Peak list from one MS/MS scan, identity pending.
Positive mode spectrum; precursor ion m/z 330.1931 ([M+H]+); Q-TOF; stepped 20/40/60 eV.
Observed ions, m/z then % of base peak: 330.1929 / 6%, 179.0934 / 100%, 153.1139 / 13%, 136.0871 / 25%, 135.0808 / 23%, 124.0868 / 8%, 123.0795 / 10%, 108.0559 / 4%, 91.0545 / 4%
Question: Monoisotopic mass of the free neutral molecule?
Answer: 329.1852
Question: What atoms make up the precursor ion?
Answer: C17H24N5O2+
Question: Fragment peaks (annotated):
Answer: 179.0934 C8H11N4O+; 153.1139 C7H13N4+; 136.0871 C7H10N3+; 135.0808 C9H11O+; 124.0868 C6H10N3+; 123.0795 C8H11O+; 108.0559 C5H6N3+; 91.0545 C7H7+
Question: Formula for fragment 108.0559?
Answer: C5H6N3+
Question: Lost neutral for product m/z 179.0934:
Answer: C9H13NO
Question: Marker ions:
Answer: 91.0545 = benzyl/tropylium
Question: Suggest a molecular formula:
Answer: C17H23N5O2
Question: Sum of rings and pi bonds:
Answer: 9
Question: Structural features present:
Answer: methoxy, urea, benzene ring
Question: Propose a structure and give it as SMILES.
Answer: COc1ccc(CNC(=O)NCCc2nnc3n2CCC3)cc1C
Question: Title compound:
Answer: 1-[(4-methoxy-3-methylphenyl)methyl]-3-(2-{5H,6H,7H-pyrrolo[2,1-c][1,2,4]triazol-3-yl}ethyl)urea
